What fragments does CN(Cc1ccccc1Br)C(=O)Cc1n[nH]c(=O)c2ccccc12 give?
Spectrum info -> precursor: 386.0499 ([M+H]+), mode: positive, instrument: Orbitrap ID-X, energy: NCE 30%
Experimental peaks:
159.055 26 C9H7N2O+
168.965 100 C7H6Br+
187.051 16 C10H7N2O2+
200.007 10 C8H11BrN+
386.050 3 C18H17BrN3O2+
